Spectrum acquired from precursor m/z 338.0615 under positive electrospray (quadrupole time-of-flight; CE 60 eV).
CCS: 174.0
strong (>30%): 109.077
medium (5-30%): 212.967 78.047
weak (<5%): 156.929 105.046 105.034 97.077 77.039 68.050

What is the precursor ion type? [M+H]+. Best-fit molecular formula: C13H16BrN5O. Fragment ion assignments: 212.967 C7H6BrN2O+; 109.077 C6H9N2+. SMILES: Cc1nc(CNC(=O)c2[nH]nc(C3CC3)c2Br)[nH]c1C.
